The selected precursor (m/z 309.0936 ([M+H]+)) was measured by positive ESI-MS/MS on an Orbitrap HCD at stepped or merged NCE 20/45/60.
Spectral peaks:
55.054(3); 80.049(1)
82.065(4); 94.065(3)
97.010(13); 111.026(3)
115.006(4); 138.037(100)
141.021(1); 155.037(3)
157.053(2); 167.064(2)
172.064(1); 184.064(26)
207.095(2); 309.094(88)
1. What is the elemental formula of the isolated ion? C14H18ClN4S+
2. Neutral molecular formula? C14H17ClN4S
3. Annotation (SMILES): Clc1cnn(CC2CN(Cc3nc4c(s3)CCC4)C2)c1
